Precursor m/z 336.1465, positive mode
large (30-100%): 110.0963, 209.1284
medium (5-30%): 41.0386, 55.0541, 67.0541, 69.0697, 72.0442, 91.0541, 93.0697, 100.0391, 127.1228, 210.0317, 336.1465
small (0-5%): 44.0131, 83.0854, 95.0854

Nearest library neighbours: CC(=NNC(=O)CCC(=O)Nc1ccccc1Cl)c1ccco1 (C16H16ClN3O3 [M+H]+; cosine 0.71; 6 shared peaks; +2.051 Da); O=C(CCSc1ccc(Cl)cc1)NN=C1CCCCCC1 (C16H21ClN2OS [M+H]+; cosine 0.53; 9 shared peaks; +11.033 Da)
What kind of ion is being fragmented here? [M+H]+
Monoisotopic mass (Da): 335.1401
Formula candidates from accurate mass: C15H18FN5O3 (-0.4 ppm), C17H22ClN3O2 (-2.5 ppm), C14H25NO6S (-3.1 ppm), C10H21F4N5OS (-3.2 ppm), C12H24F3NO4S (+4.2 ppm); 25 CHNOPSFCl formulas within 5 ppm
Write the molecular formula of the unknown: C17H22ClN3O2
Which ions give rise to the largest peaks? 209.1284 C11H17N2O2+; 110.0963 C7H12N+; 100.0391 C4H6NO2+
Best-matching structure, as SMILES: C(C)C1CCCC1=NNC(=O)CCC(=O)Nc1ccccc1Cl
Instrument: Orbitrap ID-X, MSn scans merged into one pseudo-MS2
Collision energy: merged NCE 15/20/40/60
